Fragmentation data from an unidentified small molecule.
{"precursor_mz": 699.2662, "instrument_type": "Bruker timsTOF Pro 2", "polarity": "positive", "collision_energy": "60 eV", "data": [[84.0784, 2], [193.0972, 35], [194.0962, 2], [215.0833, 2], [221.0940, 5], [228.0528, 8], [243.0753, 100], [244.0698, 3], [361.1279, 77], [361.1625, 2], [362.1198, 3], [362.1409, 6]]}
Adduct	[2M+Na]+
Precursor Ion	C36H36N8NaO6+
Fragments	361.1279 C18H18N4NaO3+; 228.0528 C13H7N3Na+; 193.0972 C10H13N2O2+
Formula	C18H18N4O3
Groups	amide; benzene ring; piperidine
Smiles	Cc1cc(C(=O)N2CCCCC2c2nc(-c3ccccc3)no2)on1
Name	1-(3-methyl-1,2-oxazole-5-carbonyl)-2-(3-phenyl-1,2,4-oxadiazol-5-yl)piperidine
